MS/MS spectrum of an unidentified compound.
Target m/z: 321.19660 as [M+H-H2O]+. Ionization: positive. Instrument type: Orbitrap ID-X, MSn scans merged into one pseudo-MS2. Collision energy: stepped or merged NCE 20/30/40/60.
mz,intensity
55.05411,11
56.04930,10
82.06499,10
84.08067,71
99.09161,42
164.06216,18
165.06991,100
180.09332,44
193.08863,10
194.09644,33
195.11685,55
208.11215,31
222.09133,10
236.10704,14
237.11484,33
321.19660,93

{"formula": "C21H26N2O2", "smiles": "Cc1cccc(C(O)(C(=O)NN2CCCCC2)c2cccc(C)c2)c1"}
